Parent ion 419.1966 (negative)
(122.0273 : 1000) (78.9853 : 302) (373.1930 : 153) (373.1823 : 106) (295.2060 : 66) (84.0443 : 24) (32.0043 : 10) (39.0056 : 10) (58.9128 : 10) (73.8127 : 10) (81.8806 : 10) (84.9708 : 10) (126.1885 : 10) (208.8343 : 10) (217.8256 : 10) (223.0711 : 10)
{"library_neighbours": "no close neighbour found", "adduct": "[M+HCOO]-", "neutral_mass": "374.1988", "formula": "C16H30N4O4S", "precursor_ion": "C17H31N4O6S-", "fragments": "373.1930 C16H29N4O4S-, 122.0273 C3H8NO2S-, 78.9853 CH3O2S-", "neutral_losses": "CH2O2 (formic acid from the adduct) to 373.1930", "rdbe": "4", "smiles": "CCN(C1CCN(C(=O)NC(C)CN2CCCC2=O)CC1)S(C)(=O)=O", "instrument": "Bruker timsTOF Pro 2", "collision_energy": "40 eV", "ccs": "197.1"}
